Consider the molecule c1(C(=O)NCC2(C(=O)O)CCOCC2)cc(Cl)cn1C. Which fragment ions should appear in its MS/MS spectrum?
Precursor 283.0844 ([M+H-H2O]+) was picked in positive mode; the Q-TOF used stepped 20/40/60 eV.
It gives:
78.0339;11 "C5H4N+"
79.0421;3 "C5H5N+"
87.0001;12
97.0655;15 "C6H9O+"
114.0108;14 "C5H5ClN+"
128.0265;3
142.0062;100 "C6H5ClNO+"
171.0326;3 "C7H8ClN2O+"
225.0799;2 "C11H14ClN2O+"
255.0900;12 "C12H16ClN2O2+"
283.0827;6 "C13H16ClN2O3+"
Ion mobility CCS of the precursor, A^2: 161.9
